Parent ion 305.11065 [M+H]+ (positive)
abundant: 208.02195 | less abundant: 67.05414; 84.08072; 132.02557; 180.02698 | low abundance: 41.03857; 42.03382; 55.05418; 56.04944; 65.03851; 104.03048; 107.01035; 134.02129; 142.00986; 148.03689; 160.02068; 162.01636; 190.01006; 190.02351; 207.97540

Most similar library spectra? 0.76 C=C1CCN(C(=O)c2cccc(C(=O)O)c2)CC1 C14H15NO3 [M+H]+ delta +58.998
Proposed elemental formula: C13H15F3N2O3
Exercise: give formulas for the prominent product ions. 84.08072 C5H10N+, 67.05414 C5H7+, 56.04944 C3H6N+
Diagnostic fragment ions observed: 84.08072 = tetrahydropyridinium (piperidine type)
Moieties: amide, methoxy, pyridine, piperidine, trifluoromethyl
Deduced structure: c1c(C(F)(F)F)c[nH]c(=O)c1C(=O)N1CCC(OC)CC1
Instrument: Orbitrap ID-X
Which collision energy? NCE 60%
